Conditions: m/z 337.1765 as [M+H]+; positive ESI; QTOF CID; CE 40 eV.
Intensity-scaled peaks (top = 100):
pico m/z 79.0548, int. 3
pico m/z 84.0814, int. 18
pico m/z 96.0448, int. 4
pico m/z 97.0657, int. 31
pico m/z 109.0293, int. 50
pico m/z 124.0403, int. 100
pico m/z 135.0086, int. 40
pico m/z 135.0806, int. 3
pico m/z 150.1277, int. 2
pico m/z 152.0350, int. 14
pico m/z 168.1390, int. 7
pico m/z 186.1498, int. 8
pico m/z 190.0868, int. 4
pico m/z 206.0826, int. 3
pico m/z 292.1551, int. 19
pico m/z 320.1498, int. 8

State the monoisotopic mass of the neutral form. 336.1685. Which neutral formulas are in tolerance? C16H30FO2PS (+1.2 ppm), C17H24N2O5 (+2.1 ppm), C11H25N6O4P (+5.2 ppm), C16H25N4O2P (-6.8 ppm), C15H23F3N2O3 (+9.4 ppm); 39 CHNOPSFCl formulas within 10 ppm. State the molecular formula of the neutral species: C17H24N2O5. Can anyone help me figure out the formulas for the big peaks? 292.1551 C16H22NO4+; 135.0086 C7H3O3+; 124.0403 C6H6NO2+; 109.0293 C6H5O2+; 97.0657 C6H9O+. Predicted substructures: amide, morpholine, furan. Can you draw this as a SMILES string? CC1(C)CN(C(=O)c2ccoc2CC(N)=O)CC2(CCCOC2)O1.
